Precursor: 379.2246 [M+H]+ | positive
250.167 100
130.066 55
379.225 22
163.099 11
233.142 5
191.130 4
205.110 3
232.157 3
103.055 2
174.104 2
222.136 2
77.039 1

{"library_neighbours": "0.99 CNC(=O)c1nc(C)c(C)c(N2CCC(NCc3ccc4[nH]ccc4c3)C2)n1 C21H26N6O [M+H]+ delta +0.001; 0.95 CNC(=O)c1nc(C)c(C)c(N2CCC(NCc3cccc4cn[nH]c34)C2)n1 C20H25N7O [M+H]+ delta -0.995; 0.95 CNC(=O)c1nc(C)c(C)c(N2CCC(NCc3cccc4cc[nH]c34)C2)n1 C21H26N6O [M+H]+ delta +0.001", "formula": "C21H26N6O", "precursor_ion": "C21H27N6O+", "smiles": "CNC(=O)c1nc(C)c(C)c(N2CCC(NCc3cccc4[nH]ccc34)C2)n1", "instrument": "Bruker timsTOF Pro 2", "collision_energy": "20/40/60 eV combined", "ccs": "194.2"}
